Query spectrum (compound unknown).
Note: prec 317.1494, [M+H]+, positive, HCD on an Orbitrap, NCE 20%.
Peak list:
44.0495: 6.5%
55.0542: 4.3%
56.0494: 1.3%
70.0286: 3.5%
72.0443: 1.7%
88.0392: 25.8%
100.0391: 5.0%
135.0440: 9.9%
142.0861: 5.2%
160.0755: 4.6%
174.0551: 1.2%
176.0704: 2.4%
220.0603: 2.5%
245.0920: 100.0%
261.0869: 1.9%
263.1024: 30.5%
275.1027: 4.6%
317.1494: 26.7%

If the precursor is [M+H]+, then M = 317.1494 - 1.0073 = 316.1421 Da.
Filtering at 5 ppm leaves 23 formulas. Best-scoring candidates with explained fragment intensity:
C17H20N2O4 -0.6 ppm, 100%
C8H22FN6O4P -0.9 ppm, 95%
C9H22ClFN6O3 -1.5 ppm, 85%
Formula C17H20N2O4 matches the most product ion signal (-0.6 ppm, 9 rings plus double bonds).
Top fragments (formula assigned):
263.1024 C13H15N2O4+, loss of C4H6
245.0920 C13H13N2O3+, loss of C4H8O
142.0861 C7H12NO2+, loss of C10H9NO2
88.0392 C3H6NO2+, loss of C14H15NO2
44.0495 C2H6N+, loss of C15H15NO4
Explained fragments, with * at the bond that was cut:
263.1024 *OCCN(*)C(=O)c1cc(-c2ccccc2OC)on1
142.0861 *C(=O)N1CCOCCC1C
Candidate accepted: COc1ccccc1-c1cc(C(=O)N2CCOCCC2C)no1, C17H20N2O4.
